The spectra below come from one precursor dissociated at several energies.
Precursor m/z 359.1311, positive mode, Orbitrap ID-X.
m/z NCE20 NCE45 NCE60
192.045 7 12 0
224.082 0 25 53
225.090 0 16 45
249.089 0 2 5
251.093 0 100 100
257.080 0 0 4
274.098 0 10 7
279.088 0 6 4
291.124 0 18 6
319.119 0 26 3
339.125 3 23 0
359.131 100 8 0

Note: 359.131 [C18H17F2N4O2+] is the top peak at low CE, replaced by 251.093 [C14H11N4O+] once the energy is high.
Adduct	[M+H]+
Fragments	339.125 C18H16FN4O2+; 319.119 C18H15N4O2+; 291.124 C17H15N4O+; 251.093 C14H11N4O+; 224.082 C13H10N3O+
Formula	C18H16F2N4O2
Smiles	Cn1c(=O)[nH]c2ncc(-c3cccc(C(=O)NC4(C(F)F)CC4)c3)cc21
